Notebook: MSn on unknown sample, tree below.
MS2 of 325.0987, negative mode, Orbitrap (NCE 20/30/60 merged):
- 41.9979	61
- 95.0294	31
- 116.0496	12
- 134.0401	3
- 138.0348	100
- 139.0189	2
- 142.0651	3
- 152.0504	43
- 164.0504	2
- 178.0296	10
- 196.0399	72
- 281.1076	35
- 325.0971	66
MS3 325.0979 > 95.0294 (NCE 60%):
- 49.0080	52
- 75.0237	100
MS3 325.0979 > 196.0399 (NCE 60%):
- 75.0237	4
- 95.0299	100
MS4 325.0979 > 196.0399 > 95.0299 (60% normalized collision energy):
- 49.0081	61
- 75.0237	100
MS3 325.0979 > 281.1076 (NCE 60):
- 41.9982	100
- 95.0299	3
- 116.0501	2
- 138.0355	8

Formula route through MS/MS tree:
C18H14FN2O3- -(C12H10N2O3)-> C6H4F-
C18H14FN2O3- -(C6H8FNO)-> C12H6NO2-
C18H14FN2O3- -(CO2)-> C17H14FN2O-
ADDUCT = [M-H]-
FORMULA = C18H15FN2O3
SMILES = O=C(NC(Cc1c[nH]c2ccccc12)C(=O)O)c1ccc(F)cc1
